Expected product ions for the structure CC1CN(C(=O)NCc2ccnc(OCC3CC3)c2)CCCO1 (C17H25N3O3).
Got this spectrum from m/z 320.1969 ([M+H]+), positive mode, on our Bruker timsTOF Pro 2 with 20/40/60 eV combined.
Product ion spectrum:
m/z	320.1976	266.1513	205.0979	151.0511	142.0868	133.0403	116.1074	98.0968	72.0813
Abund	42	100	5	19	6	5	67	7	6
ann	C17H26N3O3+	C13H20N3O3+	C11H13N2O2+	C7H7N2O2+	C7H12NO2+	C7H5N2O+	C6H14NO+	C6H12N+	C4H10N+
CCS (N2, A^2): 176.5
